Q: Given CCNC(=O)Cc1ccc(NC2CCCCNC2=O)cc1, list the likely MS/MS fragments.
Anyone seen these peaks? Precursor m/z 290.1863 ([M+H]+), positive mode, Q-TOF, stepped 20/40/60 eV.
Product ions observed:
peak_list <- data.frame(mz = c(84.081, 106.066, 144.081, 179.118, 217.134, 245.129, 245.166, 290.187),
  rel = c(97, 34, 14, 16, 30, 10, 100, 44))
CCS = 178.4
